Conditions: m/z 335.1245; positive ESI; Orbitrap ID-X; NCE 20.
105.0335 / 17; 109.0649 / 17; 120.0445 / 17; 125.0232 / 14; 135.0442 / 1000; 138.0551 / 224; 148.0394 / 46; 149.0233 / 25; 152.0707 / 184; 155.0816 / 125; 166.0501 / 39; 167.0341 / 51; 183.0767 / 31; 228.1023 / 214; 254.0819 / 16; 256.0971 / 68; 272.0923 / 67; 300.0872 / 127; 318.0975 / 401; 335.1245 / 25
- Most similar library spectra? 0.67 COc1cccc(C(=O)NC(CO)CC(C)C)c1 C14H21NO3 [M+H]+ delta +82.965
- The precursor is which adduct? [M+H]+
- Molecular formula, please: C16H18N2O6
- Which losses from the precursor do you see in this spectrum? H3N (ammonia) to 318.0975
- Putative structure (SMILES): COc1cccc(C(=O)NC2CC(N)(C(=O)O)C3C(C(=O)O)C23)c1
